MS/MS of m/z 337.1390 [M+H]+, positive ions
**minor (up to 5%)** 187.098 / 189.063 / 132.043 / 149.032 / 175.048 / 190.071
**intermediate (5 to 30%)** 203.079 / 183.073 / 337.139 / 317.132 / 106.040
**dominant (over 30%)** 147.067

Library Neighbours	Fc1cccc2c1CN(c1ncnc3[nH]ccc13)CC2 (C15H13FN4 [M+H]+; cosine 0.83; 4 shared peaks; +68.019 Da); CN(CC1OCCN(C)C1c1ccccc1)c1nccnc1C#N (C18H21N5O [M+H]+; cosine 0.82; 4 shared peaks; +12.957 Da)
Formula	C15H15F3N6
Precursor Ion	C15H16F3N6+
Fragments	317.132 C15H15F2N6+, 203.079 C9H10F3N2+, 183.073 C9H9F2N2+, 147.067 C7H7N4+, 106.040 C5H4N3+
Groups	nitrile; imidazole; trifluoromethyl
Smiles	CN(CC1CCc2nc(C(F)(F)F)cn2C1)c1nccnc1C#N
Instrument	Bruker timsTOF Pro 2
Collision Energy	40 eV
Ccs	169.8
